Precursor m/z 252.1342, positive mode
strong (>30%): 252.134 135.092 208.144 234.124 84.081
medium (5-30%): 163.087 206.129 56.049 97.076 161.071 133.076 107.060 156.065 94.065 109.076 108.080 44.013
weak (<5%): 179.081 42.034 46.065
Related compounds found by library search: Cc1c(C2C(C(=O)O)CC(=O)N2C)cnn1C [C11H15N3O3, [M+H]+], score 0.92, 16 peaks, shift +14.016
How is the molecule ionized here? [M+H]+
Neutral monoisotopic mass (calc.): 251.1270
Anyone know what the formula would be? C12H17N3O3
Parent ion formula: C12H18N3O3+
Fragment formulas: 234.124 C12H16N3O2+; 208.144 C11H18N3O+; 206.129 C11H16N3O+; 163.087 C9H11N2O+; 135.092 C8H11N2+; 97.076 C5H9N2+; 84.081 C5H10N+; 56.049 C3H6N+
Connectivity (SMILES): OC(=O)C1CC(=O)N(CC)C1c1cnn(C)c1C
Instrument: Orbitrap ID-X
Energy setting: merged NCE 15/20/30/60
